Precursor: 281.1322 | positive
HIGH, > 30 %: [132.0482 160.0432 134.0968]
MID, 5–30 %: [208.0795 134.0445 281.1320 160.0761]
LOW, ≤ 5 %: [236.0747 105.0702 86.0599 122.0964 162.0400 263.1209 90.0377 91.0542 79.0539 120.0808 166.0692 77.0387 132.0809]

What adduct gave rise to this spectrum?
[M+H]+
So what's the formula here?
C14H20N2O2S
Which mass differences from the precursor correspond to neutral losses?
C2H7N (dimethylamine or ethylamine) to 236.0747
State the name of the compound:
2-({[(3,4-dimethylphenyl)carbamoyl]methyl}sulfanyl)-N,N-dimethylacetamide
Tentative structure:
Cc1ccc(NC(=O)CSCC(=O)N(C)C)cc1C
MS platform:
Bruker timsTOF Pro 2
Collision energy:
stepped 20/40/60 eV
CCS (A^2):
168.2
